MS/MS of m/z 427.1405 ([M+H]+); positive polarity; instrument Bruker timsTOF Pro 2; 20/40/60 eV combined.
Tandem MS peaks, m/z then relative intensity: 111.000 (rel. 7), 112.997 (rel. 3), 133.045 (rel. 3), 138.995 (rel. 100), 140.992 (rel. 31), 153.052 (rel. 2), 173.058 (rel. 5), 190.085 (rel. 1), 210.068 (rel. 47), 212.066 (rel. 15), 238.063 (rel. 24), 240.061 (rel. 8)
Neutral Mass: 426.1322
Precursor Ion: C21H23ClF3N2O2+
Fragments: 238.063 C12H13ClNO2+; 210.068 C11H13ClNO+; 138.995 C7H4ClO+
Formula: C21H22ClF3N2O2
Rdbe: 10
Groups: amide; benzene ring; trifluoromethyl; aryl chloride
Smiles: CC(NC(=O)C(NC(=O)c1ccccc1Cl)C(C)C)c1cccc(C(F)(F)F)c1
